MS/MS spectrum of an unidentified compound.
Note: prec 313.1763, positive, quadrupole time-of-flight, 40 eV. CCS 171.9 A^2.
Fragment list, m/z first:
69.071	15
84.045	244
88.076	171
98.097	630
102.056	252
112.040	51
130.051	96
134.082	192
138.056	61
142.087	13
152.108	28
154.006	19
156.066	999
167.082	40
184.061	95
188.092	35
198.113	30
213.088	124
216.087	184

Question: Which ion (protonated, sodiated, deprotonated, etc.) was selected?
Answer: [M+H]+
Question: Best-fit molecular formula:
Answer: C15H24N2O5
Question: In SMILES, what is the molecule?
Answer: COCCN(CC(=O)O)C(=O)C1CC(=O)N(C2CCCC2)C1
